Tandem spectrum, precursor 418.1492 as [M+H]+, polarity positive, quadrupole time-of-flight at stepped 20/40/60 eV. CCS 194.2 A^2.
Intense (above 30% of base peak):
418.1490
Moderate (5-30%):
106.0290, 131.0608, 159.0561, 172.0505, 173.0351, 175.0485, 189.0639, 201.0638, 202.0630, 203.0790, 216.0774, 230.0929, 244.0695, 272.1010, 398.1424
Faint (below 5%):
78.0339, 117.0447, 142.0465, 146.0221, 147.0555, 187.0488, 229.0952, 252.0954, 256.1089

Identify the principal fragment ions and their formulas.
398.1424 C20H18F2N5O2+, 203.0790 C9H10F3N2+, 175.0485 C7H6F3N2+, 173.0351 C9H5N2O2+, 106.0290 C6H4NO+
Formula:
C20H18F3N5O2
From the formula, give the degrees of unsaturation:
13
Contained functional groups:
amide, aniline nitrogen, pyridine, trifluoromethyl
Compound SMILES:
O=C(c1cc(-c2cccnc2)on1)N1CCCN(c2ccc(C(F)(F)F)cn2)CC1
